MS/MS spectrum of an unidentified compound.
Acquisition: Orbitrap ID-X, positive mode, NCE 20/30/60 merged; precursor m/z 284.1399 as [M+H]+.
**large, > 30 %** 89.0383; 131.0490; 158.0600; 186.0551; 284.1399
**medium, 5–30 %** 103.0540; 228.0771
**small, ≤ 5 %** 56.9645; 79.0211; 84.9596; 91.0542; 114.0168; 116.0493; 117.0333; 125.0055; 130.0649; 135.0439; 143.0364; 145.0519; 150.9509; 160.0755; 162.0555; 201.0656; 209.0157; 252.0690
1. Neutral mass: 283.1321
2. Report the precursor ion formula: C16H18N3O2+
3. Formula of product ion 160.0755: C10H10NO+
4. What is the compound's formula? C16H17N3O2
5. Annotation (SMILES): CC(C)Cc1noc(-c2cc3ccccc3c(=O)n2C)n1
